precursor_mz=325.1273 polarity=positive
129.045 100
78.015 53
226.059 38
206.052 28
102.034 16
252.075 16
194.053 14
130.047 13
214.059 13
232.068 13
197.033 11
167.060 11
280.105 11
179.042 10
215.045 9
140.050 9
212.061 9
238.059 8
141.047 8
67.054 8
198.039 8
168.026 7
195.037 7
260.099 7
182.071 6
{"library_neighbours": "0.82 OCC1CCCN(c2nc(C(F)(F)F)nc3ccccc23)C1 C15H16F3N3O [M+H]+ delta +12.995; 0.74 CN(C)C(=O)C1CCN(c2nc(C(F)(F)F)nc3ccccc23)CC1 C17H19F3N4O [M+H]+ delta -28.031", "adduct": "[M+H]+", "formula": "C15H15F3N4O", "precursor_ion": "C15H16F3N4O+", "fragments": "252.075 C12H9F3N3+; 226.059 C10H7F3N3+; 206.052 C10H6F2N3+; 194.053 C9H6F2N3+; 129.045 C8H5N2+", "smiles": "NC(=O)C1CCCN(c2nc(C(F)(F)F)nc3ccccc23)C1", "instrument": "Bruker timsTOF Pro 2", "collision_energy": "60 eV", "ccs": "165.4"}
